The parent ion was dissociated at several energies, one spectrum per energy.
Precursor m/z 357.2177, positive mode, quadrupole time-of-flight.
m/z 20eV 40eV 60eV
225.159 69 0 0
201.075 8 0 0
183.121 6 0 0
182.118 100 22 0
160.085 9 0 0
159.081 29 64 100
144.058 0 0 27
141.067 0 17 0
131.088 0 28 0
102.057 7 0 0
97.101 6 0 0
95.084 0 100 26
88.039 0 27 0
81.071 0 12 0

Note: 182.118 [C10H16NO2+] is the top peak at low CE, replaced by 159.081 [C11H11O+] once the energy is high.
ADDUCT: [M+H]+
FORMULA: C21H28N2O3
SMILES: Cc1c(C(C)NC(=O)N2CCOCC(C3CCC3)C2)oc2ccccc12
